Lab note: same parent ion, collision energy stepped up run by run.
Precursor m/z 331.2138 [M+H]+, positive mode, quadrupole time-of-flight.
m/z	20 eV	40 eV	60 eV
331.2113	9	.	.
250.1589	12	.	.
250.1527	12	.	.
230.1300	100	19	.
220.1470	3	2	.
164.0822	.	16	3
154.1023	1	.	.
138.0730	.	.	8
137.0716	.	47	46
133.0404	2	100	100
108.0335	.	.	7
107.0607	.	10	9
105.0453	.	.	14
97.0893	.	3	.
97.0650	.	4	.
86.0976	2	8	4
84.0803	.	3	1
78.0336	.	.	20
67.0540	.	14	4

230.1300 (C13H16N3O+) rules the low-energy spectrum, and 133.0404 (C7H5N2O+) rules the high-energy one.
fragments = 230.1300 C13H16N3O+, 164.0822 C8H10N3O+, 137.0716 C7H9N2O+, 133.0404 C7H5N2O+, 107.0607 C6H7N2+, 105.0453 C6H5N2+, 78.0336 C5H4N+, 67.0540 C5H7+
formula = C18H26N4O2
smiles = COC1CCN(C2CCCC2N(C)C(=O)c2ccc(C#N)n2C)C1
